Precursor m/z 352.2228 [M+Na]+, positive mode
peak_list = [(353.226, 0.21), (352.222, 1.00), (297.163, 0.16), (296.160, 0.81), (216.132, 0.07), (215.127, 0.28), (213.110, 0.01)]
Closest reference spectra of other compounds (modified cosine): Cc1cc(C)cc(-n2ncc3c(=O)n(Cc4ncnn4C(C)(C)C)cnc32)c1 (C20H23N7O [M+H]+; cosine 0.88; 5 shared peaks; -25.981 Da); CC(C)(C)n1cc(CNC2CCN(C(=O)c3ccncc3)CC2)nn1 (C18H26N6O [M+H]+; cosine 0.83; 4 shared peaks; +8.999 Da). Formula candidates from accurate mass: C19H30F3N (+1.7 ppm), C17H27N7 (+2.4 ppm), C11H29F2N7O2 (-4.6 ppm); 10 CHNOPSFCl formulas within 10 ppm. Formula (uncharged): C17H27N7. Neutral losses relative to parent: C4H8 (butene) to 296.160. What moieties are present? tertiary amine; pyrrolidine. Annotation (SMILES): CN(C)c1ccc(C2CCCN2Cc2ncnn2C(C)(C)C)nn1. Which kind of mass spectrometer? Bruker timsTOF Pro 2. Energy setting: stepped 20/40/60 eV. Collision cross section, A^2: 189.2.
